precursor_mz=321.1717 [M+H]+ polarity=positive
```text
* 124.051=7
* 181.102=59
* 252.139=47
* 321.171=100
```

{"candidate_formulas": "C19H20N4O (+2.2 ppm), C11H21F5N4O (+2.7 ppm), C9H18F2N10O (+3.5 ppm), C19H28S2 (+3.7 ppm), C8H22F2N6O5 (+7.7 ppm); 30 CHNOPSFCl formulas within 10 ppm", "formula": "C19H20N4O", "fragments": "252.139 C17H18NO+; 181.102 C14H13+; 124.051 C5H6N3O+", "groups": "amide; benzene ring", "smiles": "Cc1cccc(-c2cccc(CNC(=O)CCn3cncn3)c2)c1", "instrument": "Bruker timsTOF Pro 2", "collision_energy": "20 eV", "ccs": "170.7"}
